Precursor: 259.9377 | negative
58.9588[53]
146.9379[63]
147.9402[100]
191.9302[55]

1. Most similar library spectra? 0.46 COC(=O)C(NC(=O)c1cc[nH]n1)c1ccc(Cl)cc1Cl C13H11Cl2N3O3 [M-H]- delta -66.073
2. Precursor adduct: [M-H]-
3. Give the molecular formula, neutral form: C5H3N5O2S3
4. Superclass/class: Aryl thioethers
5. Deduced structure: Nc1nnc(Sc2ncc([N+](=O)[O-])s2)s1
6. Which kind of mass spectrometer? Orbitrap ID-X
7. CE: stepped or merged NCE 15/20/60
